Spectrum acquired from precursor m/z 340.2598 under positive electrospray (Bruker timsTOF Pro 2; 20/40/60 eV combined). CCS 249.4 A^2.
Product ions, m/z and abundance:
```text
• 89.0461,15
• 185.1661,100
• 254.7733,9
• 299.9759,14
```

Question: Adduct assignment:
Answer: [M+H]+
Question: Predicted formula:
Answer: C18H33N3O3
Question: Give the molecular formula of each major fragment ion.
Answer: 185.1661 C10H21N2O+
Question: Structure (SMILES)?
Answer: CC(C)CC(=O)N1CCC(NC(=O)NC2CCOC(C)(C)C2)CC1
Question: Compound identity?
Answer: 1-(2,2-dimethyloxan-4-yl)-3-[1-(3-methylbutanoyl)piperidin-4-yl]urea
